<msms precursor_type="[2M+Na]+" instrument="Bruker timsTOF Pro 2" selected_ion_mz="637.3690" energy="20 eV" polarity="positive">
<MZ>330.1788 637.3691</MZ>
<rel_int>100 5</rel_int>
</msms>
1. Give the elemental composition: C16H25N3O3
2. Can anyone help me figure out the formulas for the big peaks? 330.1788 C16H25N3NaO3+
3. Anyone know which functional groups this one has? amide; alcohol; tertiary amine; pyridine; pyrrolidine
4. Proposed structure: CN(C)C1CN(C(=O)c2ccc(OC(C)(C)C)cn2)CC1O
